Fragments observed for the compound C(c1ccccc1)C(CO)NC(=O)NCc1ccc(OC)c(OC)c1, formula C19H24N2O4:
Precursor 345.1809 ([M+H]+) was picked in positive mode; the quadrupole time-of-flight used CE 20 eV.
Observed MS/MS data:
- (91.0548;9)
- (117.0703;22)
- (151.0757;32)
- (152.1075;100)
- (345.1814;3)
